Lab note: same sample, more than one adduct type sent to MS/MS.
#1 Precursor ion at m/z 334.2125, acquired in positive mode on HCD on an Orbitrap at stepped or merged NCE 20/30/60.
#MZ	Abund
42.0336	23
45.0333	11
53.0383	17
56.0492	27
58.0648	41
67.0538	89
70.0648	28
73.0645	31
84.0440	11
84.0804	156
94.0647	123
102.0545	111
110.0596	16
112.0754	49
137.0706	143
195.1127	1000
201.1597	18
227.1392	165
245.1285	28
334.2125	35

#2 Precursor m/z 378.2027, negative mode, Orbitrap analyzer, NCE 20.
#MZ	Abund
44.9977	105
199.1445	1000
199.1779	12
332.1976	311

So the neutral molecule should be 333.2052 from 334.2125 as [M+H]+; 333.2045 from 378.2027 as [M+HCOO]-.
1. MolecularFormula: C18H27N3O3
2. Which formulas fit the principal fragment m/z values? from the [M+HCOO]- precursor, 332.1976 C18H26N3O3-; 199.1445 C10H19N2O2-
3. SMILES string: COCC(C)NC(=O)C1CCCN(C(=O)Nc2cccc(C)c2)C1
